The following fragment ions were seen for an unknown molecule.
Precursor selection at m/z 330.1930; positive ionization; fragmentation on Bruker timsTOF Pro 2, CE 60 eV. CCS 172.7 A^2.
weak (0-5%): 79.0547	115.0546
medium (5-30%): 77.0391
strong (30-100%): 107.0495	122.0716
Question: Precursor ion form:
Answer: [M+H]+
Question: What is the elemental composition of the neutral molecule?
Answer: C17H23N5O2
Question: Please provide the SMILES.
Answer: CC(Cc1ccc(O)cc1)N(C)C(=O)NC1CCCn2ncnc21
